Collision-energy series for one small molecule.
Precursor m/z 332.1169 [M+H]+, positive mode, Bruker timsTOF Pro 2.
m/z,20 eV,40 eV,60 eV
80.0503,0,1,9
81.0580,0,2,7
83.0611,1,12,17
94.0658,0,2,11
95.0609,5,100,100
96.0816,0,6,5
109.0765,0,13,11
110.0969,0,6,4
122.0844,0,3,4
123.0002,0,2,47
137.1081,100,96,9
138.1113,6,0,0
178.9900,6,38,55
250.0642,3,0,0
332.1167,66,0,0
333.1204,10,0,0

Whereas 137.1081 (C8H13N2+) is the most intense fragment under gentle conditions, 95.0609 (C5H7N2+) prevails under harsh ones.
Formula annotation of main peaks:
178.9900 C9H4ClO2+; 137.1081 C8H13N2+; 123.0002 C7H4Cl+; 95.0609 C5H7N2+; 83.0611 C4H7N2+
Molecular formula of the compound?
C17H18ClN3O2
Propose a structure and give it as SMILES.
CC(C)C(NC(=O)c1c(Cl)oc2ccccc12)c1cnn(C)c1
So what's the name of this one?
2-chloro-N-[2-methyl-1-(1-methyl-1H-pyrazol-4-yl)propyl]-1-benzofuran-3-carboxamide
